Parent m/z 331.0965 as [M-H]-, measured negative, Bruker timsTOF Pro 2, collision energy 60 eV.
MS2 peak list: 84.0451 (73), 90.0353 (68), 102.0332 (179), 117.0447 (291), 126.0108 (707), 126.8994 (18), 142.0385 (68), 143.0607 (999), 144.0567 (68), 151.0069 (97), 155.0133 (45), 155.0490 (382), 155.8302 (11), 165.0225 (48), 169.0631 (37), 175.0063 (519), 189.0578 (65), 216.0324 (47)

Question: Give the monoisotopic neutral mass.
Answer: 332.1040
Question: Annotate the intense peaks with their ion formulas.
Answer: 175.0063 C9H4ClN2-, 143.0607 C9H7N2-, 84.0451 C4H6NO-
Question: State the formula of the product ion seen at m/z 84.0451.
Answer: C4H6NO-
Question: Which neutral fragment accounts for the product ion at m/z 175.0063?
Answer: C7H12N2O2
Question: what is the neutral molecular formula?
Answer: C16H17ClN4O2
Question: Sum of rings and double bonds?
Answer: 10
Question: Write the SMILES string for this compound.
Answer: Cc1cc(NC(=O)CNC(=O)C2CC2)n(-c2cccc(Cl)c2)n1
